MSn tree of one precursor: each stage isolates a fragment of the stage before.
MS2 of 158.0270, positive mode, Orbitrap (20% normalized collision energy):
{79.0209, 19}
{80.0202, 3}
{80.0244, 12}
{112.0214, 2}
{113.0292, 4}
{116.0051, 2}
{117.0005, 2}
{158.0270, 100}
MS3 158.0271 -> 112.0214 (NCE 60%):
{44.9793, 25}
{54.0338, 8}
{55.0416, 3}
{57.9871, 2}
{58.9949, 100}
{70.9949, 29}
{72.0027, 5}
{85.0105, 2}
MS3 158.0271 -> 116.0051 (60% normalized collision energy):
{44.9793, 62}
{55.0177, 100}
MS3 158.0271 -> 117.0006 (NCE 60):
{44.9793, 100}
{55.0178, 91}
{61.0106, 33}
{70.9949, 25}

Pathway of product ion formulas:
C6H8NO2S+ -(CH2O2)-> C5H6NS+
C6H8NO2S+ -(C2H3N)-> C4H5O2S+
Q: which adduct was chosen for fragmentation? [M+H]+. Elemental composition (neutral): C6H7NO2S. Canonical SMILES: Cc1ncc(CC(=O)O)s1.
